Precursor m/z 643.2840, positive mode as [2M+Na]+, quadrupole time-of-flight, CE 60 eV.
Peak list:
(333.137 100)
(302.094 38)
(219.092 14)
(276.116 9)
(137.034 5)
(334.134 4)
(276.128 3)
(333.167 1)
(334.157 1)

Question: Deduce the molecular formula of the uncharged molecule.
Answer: C14H22N4O2S
Question: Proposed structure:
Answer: CNC(=O)NCC(=O)N(C)CC1CCCc2sc(C)nc21
